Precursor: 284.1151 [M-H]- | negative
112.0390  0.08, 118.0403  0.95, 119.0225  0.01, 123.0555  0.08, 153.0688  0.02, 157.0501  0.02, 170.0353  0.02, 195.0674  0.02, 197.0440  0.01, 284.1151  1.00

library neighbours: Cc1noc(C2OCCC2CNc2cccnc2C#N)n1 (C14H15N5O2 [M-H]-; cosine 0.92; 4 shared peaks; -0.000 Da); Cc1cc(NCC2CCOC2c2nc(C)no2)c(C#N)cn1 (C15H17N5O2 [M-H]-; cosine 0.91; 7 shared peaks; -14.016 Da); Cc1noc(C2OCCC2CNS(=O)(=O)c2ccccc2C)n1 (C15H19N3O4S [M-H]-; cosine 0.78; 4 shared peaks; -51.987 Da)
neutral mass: 285.1226
candidate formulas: C14H15N5O2 (-0.7 ppm), C12H20N3O3P (-6.5 ppm), C13H20ClN3O2 (-7.1 ppm), C12H14F3N5 (+7.9 ppm), C14H20FNO2S (+8.8 ppm); 20 CHNOPSFCl formulas within 10 ppm
formula: C14H15N5O2
fragments: 123.0555 C6H7N2O-; 118.0403 C6H4N3-; 112.0390 C5H6NO2-
smiles: Cc1noc(C2OCCC2CNc2cnccc2C#N)n1
instrument: Bruker timsTOF Pro 2
collision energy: 20 eV
ccs: 164.4
